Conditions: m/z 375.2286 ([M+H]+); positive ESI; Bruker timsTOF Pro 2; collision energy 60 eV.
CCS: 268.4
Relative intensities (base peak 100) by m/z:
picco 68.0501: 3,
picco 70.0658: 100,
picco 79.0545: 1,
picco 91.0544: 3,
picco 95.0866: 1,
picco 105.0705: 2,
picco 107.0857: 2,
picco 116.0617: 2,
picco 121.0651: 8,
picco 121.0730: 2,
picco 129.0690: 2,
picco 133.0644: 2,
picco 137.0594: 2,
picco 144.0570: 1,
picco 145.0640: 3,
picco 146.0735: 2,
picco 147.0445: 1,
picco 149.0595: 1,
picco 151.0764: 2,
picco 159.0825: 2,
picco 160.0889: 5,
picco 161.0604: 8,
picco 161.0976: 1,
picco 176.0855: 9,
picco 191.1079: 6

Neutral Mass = 374.2206
Precursor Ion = C21H31N2O4+
Fragments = 191.1079 C12H15O2+, 176.0855 C11H12O2+, 161.0604 C10H9O2+, 160.0889 C11H12O+, 121.0651 C8H9O+, 70.0658 C4H8N+
Diagnostic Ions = 91.0544 = benzyl/tropylium, 70.0658 = pyrrolinium (proline/pyrrolidine immonium)
Formula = C21H30N2O4
Rdbe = 8
Groups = methoxy; urea; benzene ring; pyrrolidine
Smiles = COc1ccc(C2CCCN2C(=O)NC2C3CCOC3C2(C)C)c(OC)c1
Name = 2-(2,4-dimethoxyphenyl)-N-{7,7-dimethyl-2-oxabicyclo[3.2.0]heptan-6-yl}pyrrolidine-1-carboxamide
